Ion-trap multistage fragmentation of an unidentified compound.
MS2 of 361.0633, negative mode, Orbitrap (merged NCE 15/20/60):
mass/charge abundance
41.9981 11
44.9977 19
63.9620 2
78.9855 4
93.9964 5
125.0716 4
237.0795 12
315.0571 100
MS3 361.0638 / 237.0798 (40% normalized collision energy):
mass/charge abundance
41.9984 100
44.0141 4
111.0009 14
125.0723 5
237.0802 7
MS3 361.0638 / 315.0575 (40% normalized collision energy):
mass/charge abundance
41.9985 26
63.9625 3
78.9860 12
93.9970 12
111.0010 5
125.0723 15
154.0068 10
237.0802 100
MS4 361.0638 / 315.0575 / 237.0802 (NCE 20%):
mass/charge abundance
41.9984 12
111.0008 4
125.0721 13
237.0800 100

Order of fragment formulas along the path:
C14H18ClN2O5S-, minus C2H4O4S gives C12H14ClN2O-
C14H18ClN2O5S-, minus CH2O2 gives C13H16ClN2O3S-, minus CH2O2S gives C12H14ClN2O-
adduct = [M+HCOO]-
formula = C13H17ClN2O3S
smiles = CS(=O)(=O)N1CCCC(NC(=O)c2cccc(Cl)c2)C1
